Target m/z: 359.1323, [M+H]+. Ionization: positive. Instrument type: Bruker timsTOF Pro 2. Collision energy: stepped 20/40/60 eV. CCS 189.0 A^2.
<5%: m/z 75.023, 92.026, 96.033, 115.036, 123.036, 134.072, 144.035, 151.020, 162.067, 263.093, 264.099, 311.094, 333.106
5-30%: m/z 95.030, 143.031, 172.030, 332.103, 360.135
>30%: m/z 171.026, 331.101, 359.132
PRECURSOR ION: C18H17F2N4O2+
FORMULA: C18H16F2N4O2
SMILES: O=C(Nc1ccc2nnc(C3CCC3)n2c1)c1cccc(OC(F)F)c1
